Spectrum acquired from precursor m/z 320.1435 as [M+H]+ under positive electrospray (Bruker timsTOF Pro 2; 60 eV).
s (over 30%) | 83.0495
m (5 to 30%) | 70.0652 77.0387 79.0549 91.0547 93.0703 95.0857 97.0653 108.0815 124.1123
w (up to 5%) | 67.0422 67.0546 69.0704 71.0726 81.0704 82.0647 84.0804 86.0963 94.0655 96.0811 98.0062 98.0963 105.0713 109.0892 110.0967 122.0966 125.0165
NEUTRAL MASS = 319.1354
FORMULA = C16H21N3O2S
RDBE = 8
SMILES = CC1(C)C(NCc2nc(-c3ccsc3)no2)C2CCCOC21
NAME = 8,8-dimethyl-N-{[3-(thiophen-3-yl)-1,2,4-oxadiazol-5-yl]methyl}-2-oxabicyclo[4.2.0]octan-7-amine
